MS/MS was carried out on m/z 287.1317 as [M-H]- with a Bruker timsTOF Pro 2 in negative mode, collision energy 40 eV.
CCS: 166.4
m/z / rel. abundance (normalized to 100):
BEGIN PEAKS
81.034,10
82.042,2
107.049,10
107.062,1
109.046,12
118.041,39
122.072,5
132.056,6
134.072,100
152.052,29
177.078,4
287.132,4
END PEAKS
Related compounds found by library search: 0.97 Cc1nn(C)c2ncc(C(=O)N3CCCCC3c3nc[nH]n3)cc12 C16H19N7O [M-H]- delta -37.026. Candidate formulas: C15H17FN4O (+1.2 ppm), C13H22FN2O2P (-4.6 ppm), C14H22ClFN2O (-5.2 ppm), C16H26Cl2 (-7.6 ppm), C9H22ClFN4O3 (+8.8 ppm); 24 CHNOPSFCl formulas within 10 ppm. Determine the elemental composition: C15H17FN4O. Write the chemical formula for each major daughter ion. 152.052 C8H7FNO-; 134.072 C7H8N3-; 118.041 C6H4N3-; 109.046 C7H6F-; 81.034 C5H5O-. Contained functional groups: amide, benzene ring, piperidine, aryl fluoride. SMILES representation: c1cc(F)cc(C)c1C(=O)N1CCCCC1c1nc[nH]n1.
